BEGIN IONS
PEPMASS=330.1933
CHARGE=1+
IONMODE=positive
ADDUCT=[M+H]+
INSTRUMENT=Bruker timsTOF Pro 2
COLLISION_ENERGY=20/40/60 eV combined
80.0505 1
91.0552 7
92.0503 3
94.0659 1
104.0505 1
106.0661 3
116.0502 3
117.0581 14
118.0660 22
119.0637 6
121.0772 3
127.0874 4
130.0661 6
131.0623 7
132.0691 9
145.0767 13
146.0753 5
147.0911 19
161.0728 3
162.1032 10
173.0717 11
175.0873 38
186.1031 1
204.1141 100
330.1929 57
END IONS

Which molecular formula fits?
C17H23N5O2
Q: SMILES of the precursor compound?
CC(C)(C)c1noc(CNC2CC(=O)N(C)C2c2cccnc2)n1
